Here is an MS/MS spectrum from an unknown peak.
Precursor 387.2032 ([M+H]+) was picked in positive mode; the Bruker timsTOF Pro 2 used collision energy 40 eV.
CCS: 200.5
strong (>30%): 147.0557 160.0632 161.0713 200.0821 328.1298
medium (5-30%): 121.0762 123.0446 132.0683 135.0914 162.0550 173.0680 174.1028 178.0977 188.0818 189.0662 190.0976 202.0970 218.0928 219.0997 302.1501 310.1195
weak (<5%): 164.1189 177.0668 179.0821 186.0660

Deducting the [M+H]+ adduct from the precursor gives 387.2032 - 1.0073 = 386.1959 Da.
Against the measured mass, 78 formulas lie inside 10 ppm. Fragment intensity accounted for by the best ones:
C13H26N10O2S -0.4 ppm, 91%
C20H26N4O4 +1.3 ppm, 98%
C18H28F2N4OS +1.9 ppm, 84%
C18H31N2O5P -2.9 ppm, 95%
C14H27N8O3P +4.0 ppm, 91%
Fragment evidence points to C20H26N4O4; deviation +1.3 ppm, 10 rings plus double bonds.
Key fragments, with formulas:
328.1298 C17H18N3O4+, loss of C3H9N
200.0821 C11H10N3O+, loss of C9H17NO3
161.0713 C9H9N2O+, loss of C11H18N2O3
160.0632 C9H8N2O+, loss of C11H19N2O3
147.0557 C8H7N2O+, loss of C12H20N2O3
Structure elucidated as CC(C)NC(=O)c1cnn2c1CC(CNC(=O)COc1ccc(O)cc1)CC2; its formula is C20H26N4O4.
